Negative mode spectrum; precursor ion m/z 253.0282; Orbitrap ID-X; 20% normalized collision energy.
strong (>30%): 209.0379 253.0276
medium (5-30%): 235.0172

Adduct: [M-H]-
Formula: C10H10N2O4S
Fragments: 235.0172 C10H7N2O3S-, 209.0379 C9H9N2O2S-
Neutral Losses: H2O (water) to 235.0172; CO2 (carbon dioxide) to 209.0379
Rdbe: 7
Smiles: O=C(O)CCC1=NS(=O)(=O)c2ccccc2N1
